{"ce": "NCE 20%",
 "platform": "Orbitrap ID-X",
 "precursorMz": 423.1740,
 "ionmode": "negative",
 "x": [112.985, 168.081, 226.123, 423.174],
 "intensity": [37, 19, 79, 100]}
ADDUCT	[M-H]-
NEUTRAL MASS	424.1821
CANDIDATE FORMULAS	C24H28N2O3S (-1.9 ppm), C17H33N2O6PS (+3.7 ppm), C19H31F3N2OS2 (-4.0 ppm); 76 CHNOPSFCl formulas within 5 ppm
FORMULA	C24H28N2O3S
FRAGMENTS	226.123 C15H16NO-
RDBE	12
GROUPS	tertiary amine, sulfonamide, benzene ring, morpholine
SMILES	O=S(=O)(NCC(c1cccc2ccccc12)N1CCOCC1)c1ccc(C)c(C)c1
